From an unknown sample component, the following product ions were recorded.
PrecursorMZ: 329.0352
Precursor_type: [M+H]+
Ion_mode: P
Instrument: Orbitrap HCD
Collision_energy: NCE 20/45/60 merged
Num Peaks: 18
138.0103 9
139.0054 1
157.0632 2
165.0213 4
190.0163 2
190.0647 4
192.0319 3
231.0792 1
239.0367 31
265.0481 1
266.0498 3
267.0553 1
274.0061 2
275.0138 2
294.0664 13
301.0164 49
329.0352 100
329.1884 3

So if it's [M+H]+, the molecule itself is 329.0352 - 1.0073 = 328.0279 Da.
61 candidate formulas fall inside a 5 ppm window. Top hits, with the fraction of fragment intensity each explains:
C16H10Cl2N4 -1.0 ppm, 97%
C14H6ClFN6O +1.1 ppm, 93%
C13H13ClN2O4S -1.6 ppm, 91%
C11H7ClF2N6O2 -2.4 ppm, 97%
Tie-break: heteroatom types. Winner C16H10Cl2N4 (-1.0 ppm, RDBE 13); runner-up C11H7ClF2N6O2 needs more element kinds.
So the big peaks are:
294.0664 C16H11ClN4+, loss of a chlorine radical (Cl)
192.0319 C9H7ClN3+, loss of C7H4ClN
190.0647 C14H8N+, loss of C2H3Cl2N3
138.0103 C7H5ClN+, loss of C9H6ClN3
Which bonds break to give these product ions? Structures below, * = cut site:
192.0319 *Cc1nncn1-c1ccc(Cl)cc1*
138.0103 *N=C(*)c1ccccc1Cl
Everything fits 1-Desmethyl Triazolam, C16H10Cl2N4, SMILES c1cc2c(cc1Cl)C(c1ccccc1Cl)=NCc1nncn1-2.
